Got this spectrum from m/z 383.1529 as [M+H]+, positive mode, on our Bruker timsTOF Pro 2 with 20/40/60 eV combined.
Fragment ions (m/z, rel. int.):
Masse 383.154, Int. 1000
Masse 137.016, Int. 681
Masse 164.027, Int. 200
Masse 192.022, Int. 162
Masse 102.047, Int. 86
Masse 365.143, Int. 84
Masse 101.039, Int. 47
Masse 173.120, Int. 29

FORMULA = C22H23ClN2O2
SMILES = OCC1(c2ccccc2)CCCN(Cc2coc(-c3cccc(Cl)c3)n2)C1
